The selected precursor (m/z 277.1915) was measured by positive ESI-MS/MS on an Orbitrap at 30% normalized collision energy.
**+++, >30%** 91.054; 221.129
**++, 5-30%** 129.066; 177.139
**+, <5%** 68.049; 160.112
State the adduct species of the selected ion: [M+H]+
MolecularFormula: C16H24N2O2
Best-matching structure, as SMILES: CC(C)(C)OC(=O)NC1CCN(Cc2ccccc2)C1
